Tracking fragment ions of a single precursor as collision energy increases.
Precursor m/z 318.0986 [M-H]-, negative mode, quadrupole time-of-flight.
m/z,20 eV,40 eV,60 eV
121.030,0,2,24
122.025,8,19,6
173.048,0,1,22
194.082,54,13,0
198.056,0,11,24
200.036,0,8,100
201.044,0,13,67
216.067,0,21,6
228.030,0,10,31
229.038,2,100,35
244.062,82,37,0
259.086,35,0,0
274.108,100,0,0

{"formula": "C16H17NO6", "smiles": "COc1cc(C)c(C(=O)NCc2ccc(C(=O)O)o2)cc1OC"}
